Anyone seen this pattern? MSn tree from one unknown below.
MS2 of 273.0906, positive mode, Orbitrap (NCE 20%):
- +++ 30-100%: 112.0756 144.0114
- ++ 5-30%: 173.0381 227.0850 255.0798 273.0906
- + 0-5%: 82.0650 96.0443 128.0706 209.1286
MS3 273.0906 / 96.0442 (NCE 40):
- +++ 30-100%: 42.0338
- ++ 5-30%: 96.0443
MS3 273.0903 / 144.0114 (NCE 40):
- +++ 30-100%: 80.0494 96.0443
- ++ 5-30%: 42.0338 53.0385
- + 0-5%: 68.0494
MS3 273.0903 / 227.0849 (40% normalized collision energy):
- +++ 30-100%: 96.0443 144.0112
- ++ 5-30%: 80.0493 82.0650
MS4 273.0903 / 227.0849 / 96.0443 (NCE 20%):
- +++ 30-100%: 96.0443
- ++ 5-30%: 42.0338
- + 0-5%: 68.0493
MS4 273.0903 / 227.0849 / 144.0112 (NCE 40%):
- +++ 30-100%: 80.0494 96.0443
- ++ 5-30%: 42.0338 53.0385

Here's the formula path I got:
C11H17N2O4S+, minus C6H11NO3S gives C5H6NO+
C11H17N2O4S+, minus C6H11NO2 gives C5H6NO2S+
C11H17N2O4S+, minus CH2O2 gives C10H15N2O2S+, minus C5H9NOS gives C5H6NO+
C11H17N2O4S+, minus CH2O2 gives C10H15N2O2S+, minus C5H9N gives C5H6NO2S+
{"adduct": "[M+H]+", "formula": "C11H16N2O4S", "smiles": "Cn1ccc(S(=O)(=O)N2CCC(C(=O)O)CC2)c1"}
